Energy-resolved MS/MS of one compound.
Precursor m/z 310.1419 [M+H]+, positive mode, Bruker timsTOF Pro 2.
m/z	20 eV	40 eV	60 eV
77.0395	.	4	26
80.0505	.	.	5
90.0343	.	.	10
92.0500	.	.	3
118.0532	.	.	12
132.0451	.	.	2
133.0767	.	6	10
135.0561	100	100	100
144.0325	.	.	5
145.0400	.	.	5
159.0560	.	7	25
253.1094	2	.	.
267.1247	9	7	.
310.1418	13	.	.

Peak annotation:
135.0561 C7H7N2O+, 118.0532 C7H6N2+, 77.0395 C6H5+
What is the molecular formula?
C15H15N7O
Candidate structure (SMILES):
Cn1nnnc1-c1cccc(NC(=O)c2n[nH]c3c2CCC3)c1
